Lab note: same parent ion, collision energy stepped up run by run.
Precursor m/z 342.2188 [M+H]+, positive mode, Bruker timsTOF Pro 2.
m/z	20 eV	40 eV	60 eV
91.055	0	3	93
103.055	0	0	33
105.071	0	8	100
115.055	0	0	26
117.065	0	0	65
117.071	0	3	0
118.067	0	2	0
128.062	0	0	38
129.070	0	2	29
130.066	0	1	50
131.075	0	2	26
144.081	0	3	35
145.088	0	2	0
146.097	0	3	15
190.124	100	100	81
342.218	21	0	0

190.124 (C12H16NO+) rules the low-energy spectrum, and 105.071 (C8H9+) rules the high-energy one.
Exercise: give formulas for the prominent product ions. 190.124 C12H16NO+, 146.097 C10H12N+, 144.081 C10H10N+, 131.075 C9H9N+, 130.066 C9H8N+, 129.070 C10H9+, 128.062 C10H8+, 115.055 C9H7+. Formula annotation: C20H27N3O2. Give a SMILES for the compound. c1ccc(C(CN2CCOCC2)NCc2noc3c2CCCC3)cc1.
